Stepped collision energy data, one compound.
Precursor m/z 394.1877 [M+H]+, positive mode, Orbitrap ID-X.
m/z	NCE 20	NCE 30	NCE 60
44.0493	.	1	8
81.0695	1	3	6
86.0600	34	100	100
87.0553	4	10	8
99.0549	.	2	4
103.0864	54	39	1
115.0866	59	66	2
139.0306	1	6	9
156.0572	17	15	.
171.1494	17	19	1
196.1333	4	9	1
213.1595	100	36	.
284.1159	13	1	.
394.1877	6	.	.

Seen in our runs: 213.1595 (C11H21N2O2+) tops the low-energy scan, 86.0600 (C4H8NO+) tops the high-energy scan.
fragments: 284.1159 C13H19ClN3O2+; 213.1595 C11H21N2O2+; 171.1494 C9H19N2O+; 156.0572 C8H11ClN+; 115.0866 C5H11N2O+; 87.0553 C3H7N2O+; 86.0600 C4H8NO+
formula: C20H28ClN3O3
smiles: C(C)(=O)N1CCN(C(=O)NCCc2ccc(Cl)cc2)CCC12CCOCC2
